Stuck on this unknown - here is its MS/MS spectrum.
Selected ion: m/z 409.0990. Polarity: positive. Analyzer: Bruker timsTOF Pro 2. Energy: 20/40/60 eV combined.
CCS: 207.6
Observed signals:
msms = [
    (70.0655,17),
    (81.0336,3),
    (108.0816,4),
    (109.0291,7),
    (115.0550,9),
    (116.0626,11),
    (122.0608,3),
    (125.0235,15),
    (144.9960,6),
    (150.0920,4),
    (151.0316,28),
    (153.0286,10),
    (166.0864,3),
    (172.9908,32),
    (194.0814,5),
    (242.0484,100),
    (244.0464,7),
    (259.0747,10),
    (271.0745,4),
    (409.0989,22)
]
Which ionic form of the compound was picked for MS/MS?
[M+H]+
Write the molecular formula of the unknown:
C19H21ClN2O4S
Please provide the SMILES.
c1cc(Cl)cc(C2CC2NC(=O)c2cc(S(=O)(=O)N3CCCC3)c(C)o2)c1
